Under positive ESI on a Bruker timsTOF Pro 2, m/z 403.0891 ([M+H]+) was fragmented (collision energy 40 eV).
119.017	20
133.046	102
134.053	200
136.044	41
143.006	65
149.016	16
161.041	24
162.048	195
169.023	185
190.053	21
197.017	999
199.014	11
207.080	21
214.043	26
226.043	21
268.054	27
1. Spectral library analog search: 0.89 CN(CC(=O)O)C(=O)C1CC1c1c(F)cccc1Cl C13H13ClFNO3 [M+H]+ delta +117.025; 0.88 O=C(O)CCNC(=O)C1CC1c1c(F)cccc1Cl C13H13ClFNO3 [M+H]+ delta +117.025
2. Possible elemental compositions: C17H20ClFN2O4S (+0.5 ppm), C10H11F5N8O4 (-1.3 ppm), C9H16ClF5N6O4 (-5.8 ppm); 234 CHNOPSFCl formulas within 10 ppm
3. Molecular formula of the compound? C17H20ClFN2O4S
4. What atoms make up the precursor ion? C17H21ClFN2O4S+
5. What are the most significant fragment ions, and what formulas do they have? 143.006 C7H5ClF+, 136.044 C4H10NO2S+, 134.053 C9H7F+, 133.046 C9H6F+
6. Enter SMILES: C1C(C(=O)NCCC(=O)NC2CCS(=O)(=O)C2)C1c1c(F)cccc1Cl
